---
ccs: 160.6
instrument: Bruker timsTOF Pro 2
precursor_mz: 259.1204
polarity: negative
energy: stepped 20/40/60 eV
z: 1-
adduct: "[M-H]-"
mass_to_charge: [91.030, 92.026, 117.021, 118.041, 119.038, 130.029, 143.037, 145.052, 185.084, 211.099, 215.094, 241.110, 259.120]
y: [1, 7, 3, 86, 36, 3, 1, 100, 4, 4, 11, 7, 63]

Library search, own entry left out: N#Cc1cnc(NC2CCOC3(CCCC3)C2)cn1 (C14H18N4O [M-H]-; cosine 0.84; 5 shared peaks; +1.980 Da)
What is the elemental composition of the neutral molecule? C13H16N4O2
Structure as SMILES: N#Cc1cnc(NC2CC(O)C23CCOCC3)cn1
